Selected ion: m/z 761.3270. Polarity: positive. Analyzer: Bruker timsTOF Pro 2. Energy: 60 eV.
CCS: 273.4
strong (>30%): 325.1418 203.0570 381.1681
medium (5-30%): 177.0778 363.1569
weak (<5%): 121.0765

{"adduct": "[2M+H]+", "formula": "C19H20N6O3", "fragments": "381.1681 C19H21N6O3+, 325.1418 C16H17N6O2+, 203.0570 C9H7N4O2+", "rdbe": "13", "smiles": "CCC(=O)Nc1ccc(NC(=O)c2cnn(-c3ccc(=O)[nH]n3)c2C)cc1C"}
